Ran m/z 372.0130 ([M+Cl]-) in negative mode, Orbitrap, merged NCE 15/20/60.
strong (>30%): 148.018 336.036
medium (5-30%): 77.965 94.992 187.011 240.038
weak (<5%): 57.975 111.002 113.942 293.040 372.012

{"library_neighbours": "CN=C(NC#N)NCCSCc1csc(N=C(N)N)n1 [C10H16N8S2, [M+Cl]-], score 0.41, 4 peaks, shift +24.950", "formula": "C8H15N7O2S3", "class": "Azoles / Thiazoles", "smiles": "NC(N)=Nc1nc(CSCCC(N)=NS(N)(=O)=O)cs1", "name": "famotidine"}
